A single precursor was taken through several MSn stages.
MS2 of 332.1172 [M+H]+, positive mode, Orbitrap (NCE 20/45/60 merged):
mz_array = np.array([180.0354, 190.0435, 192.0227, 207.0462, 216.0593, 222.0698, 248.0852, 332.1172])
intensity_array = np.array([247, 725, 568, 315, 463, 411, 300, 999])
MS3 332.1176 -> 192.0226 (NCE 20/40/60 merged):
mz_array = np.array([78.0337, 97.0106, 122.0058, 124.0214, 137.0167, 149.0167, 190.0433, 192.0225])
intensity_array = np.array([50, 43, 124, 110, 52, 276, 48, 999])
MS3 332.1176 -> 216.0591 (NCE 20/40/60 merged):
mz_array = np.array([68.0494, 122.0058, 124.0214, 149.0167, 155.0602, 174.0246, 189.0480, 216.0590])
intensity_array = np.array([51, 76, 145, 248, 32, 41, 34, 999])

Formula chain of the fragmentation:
C15H18N5O2S+ -(C4H8N2O2)-> C11H10N3S+
Molecular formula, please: C15H17N5O2S
Assigned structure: COC1CC(c2nnc(C)o2)N(c2ncnc3sc(C)cc23)C1
